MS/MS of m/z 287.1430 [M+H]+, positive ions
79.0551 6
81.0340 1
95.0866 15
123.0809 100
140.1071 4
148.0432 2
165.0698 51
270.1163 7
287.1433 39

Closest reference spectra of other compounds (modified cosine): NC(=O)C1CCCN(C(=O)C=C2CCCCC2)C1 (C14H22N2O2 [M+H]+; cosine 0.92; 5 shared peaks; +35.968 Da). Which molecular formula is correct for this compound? C13H22N2O3S. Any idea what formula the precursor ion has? C13H23N2O3S+. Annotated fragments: 270.1163 C13H20NO3S+; 123.0809 C8H11O+; 95.0866 C7H11+. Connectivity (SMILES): NS(=O)(=O)CC1CCCN1C(=O)C1C2CCCCC21. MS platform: Bruker timsTOF Pro 2. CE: 20 eV.
